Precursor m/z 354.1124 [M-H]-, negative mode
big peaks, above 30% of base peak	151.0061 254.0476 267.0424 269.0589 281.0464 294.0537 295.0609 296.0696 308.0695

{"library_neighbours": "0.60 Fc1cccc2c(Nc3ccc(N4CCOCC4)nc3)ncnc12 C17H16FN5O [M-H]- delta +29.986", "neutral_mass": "355.1200", "candidate_formulas": "C18H18ClN5O (-0.9 ppm), C12H19F2N3O7 (+1.6 ppm), C13H18ClF4N5 (+2.8 ppm), C15H24ClF2NO2S (+3.5 ppm), C8H18F5N7OS (-4.8 ppm); 39 CHNOPSFCl formulas within 5 ppm", "formula": "C18H18ClN5O", "fragments": "308.0695 C16H11ClN5-, 296.0696 C15H11ClN5-, 294.0537 C15H9ClN5-", "class": "Benzenoids > Benzene and substituted derivatives > Aniline and substituted anilines", "smiles": "OCCCNc1cc(-c2ccnc(Nc3cccc(Cl)c3)n2)ccn1", "instrument": "Orbitrap ID-X", "collision_energy": "NCE 60"}
